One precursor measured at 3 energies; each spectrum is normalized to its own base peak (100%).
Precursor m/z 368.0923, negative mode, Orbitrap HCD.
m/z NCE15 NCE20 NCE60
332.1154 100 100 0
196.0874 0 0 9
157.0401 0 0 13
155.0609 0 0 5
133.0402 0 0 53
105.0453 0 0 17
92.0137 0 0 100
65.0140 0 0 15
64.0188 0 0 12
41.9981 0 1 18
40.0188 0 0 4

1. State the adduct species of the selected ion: [M+Cl]-
2. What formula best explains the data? C18H15N5O2
3. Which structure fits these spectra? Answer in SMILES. Cc1ccn(-c2cccc(NC(=O)c3cc(-c4ccoc4)n[nH]3)c2)n1
